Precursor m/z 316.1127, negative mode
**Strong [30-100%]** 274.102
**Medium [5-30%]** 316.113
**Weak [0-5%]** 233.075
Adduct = [M-H]-
Candidate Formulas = C14H13F2N7 (-0.2 ppm), C16H19N3O2S (+0.6 ppm), C16H16F5N (-1.0 ppm); 48 CHNOPSFCl formulas within 10 ppm
Formula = C16H19N3O2S
Smiles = c1ccc(-c2csc(C)n2)cc1CNC(=O)CN(C)C(C)=O
Name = N-{[3-(2-methyl-1,3-thiazol-4-yl)phenyl]methyl}-2-(N-methylacetamido)acetamide
Instrument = Bruker timsTOF Pro 2
Collision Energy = 20 eV
Ccs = 180.5
